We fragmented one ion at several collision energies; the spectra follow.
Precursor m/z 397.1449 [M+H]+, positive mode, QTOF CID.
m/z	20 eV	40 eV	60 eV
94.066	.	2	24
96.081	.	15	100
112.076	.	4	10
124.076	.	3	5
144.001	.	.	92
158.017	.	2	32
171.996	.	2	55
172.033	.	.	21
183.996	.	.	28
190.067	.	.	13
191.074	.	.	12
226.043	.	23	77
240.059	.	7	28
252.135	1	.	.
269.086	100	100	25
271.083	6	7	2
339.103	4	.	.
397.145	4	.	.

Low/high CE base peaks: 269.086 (C13H15ClFN2O+) / 96.081 (C6H10N+).
fragments: 269.086 C13H15ClFN2O+, 240.059 C12H12ClFNO+, 226.043 C11H10ClFNO+, 190.067 C11H9FNO+, 183.996 C8H4ClFNO+, 172.033 C8H8ClFN+, 171.996 C7H4ClFNO+, 158.017 C7H6ClFN+
formula: C18H22ClFN4O3
smiles: n1oc(CN2CCC(C(=O)Nc3ccc(F)c(Cl)c3)CC2)nc1C(C)OC
